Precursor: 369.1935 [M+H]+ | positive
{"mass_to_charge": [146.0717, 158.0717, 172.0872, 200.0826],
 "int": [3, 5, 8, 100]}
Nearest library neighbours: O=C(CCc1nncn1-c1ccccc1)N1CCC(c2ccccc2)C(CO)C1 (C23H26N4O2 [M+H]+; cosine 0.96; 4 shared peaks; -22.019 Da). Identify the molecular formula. C20H24N4O3. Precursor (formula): C20H25N4O3+. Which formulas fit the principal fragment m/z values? 200.0826 C11H10N3O+; 172.0872 C10H10N3+; 158.0717 C9H8N3+. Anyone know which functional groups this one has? carboxylic acid, amide, benzene ring, pyrrolidine. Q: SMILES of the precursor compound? O=C(O)C1CC2CCCCC2N1C(=O)CCc1nncn1-c1ccccc1. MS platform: Bruker timsTOF Pro 2. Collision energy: 40 eV. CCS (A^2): 189.6.
